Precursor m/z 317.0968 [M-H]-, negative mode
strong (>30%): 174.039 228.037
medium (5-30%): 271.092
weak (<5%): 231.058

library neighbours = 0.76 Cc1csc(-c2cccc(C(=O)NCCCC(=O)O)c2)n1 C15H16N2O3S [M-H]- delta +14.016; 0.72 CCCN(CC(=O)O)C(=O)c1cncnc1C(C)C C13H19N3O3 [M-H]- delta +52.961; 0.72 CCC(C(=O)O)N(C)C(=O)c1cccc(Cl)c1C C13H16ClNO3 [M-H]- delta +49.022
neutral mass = 318.1038
formula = C16H18N2O3S
smiles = CCCN(CC(=O)O)C(=O)c1cccc(-c2nc(C)cs2)c1
instrument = Bruker timsTOF Pro 2
collision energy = 40 eV
ccs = 182.3
